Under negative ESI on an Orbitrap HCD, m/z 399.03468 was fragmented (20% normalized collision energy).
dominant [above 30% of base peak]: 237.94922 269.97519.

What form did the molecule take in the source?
[M-H]-
Which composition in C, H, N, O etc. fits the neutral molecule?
C19H17BrN2O3
Formula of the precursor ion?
C19H16BrN2O3-
Class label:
Benzene and substituted derivatives / Benzoic acids and derivatives
Which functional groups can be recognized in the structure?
ester, amide, methoxy, benzene ring, indole, aryl bromide
Structure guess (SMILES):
COC(=O)C(Cc1c[nH]c2ccccc12)NC(=O)c1ccc(Br)cc1
